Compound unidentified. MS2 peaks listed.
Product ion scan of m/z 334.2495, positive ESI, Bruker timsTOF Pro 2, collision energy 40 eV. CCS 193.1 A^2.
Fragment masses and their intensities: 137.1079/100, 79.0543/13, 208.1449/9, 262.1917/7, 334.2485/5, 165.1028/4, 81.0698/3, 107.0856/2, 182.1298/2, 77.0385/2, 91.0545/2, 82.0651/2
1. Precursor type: [M+H]+
2. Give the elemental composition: C19H31N3O2
3. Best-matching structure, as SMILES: c1(C(C)C(=O)NC2CC(OCC)C23CCCC3)c(C)nn(C)c1C
